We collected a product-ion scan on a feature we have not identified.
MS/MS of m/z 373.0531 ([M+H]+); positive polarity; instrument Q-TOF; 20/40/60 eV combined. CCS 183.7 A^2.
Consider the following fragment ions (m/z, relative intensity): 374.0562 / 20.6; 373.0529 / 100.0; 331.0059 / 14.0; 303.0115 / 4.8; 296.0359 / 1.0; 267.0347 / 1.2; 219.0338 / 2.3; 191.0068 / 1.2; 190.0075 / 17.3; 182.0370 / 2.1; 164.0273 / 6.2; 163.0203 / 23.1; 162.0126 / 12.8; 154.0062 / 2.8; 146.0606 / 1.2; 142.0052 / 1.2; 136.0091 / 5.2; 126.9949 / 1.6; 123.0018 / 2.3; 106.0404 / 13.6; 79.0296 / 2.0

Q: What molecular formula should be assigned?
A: C17H13ClN4O2S
Q: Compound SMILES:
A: c12c(Cl)cccc1N(C(=O)c1cnc(-c3ncccn3)s1)CC(C)O2
